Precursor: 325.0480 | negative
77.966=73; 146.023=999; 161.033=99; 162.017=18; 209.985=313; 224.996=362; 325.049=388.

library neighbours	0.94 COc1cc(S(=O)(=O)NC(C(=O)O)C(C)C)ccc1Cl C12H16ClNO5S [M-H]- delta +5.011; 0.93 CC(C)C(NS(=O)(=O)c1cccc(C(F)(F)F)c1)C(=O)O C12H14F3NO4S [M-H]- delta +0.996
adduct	[M-H]-
neutral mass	326.0548
candidate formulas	C11H13F3N2O4S (+1.4 ppm), C7H18ClF2N4O2PS (+2.5 ppm), C18H15O2PS (+6.9 ppm), C9H11ClN10S (-7.6 ppm), C15H5F3N6 (+7.7 ppm); 100 CHNOPSFCl formulas within 10 ppm
formula	C11H13F3N2O4S
fragments	224.996 C6H4F3N2O2S-, 209.985 C6H3F3NO2S-, 146.023 C6H3F3N-
name	(2R)-3-methyl-2-[2-(trifluoromethyl)pyridine-3-sulfonamido]butanoic acid
smiles	CC(C)C(NS(=O)(=O)c1cccnc1C(F)(F)F)C(=O)O
instrument	Bruker timsTOF Pro 2
collision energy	20/40/60 eV combined
ccs	160.6
